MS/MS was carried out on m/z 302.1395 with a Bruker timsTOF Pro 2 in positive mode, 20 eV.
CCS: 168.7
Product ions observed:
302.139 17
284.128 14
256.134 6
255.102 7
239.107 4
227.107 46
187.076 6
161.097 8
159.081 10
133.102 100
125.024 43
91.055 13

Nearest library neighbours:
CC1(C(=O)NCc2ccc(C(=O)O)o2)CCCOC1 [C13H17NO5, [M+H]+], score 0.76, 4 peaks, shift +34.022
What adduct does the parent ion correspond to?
[M+H]+
Give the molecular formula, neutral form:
C17H19NO4
Fragment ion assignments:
284.128 C17H18NO3+, 255.102 C16H15O3+, 227.107 C15H15O2+, 161.097 C11H13O+, 159.081 C11H11O+, 133.102 C10H13+, 125.024 C6H5O3+, 91.055 C7H7+
Putative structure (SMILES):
CC(C)(Cc1ccccc1)C(=O)NCc1ccc(C(=O)O)o1
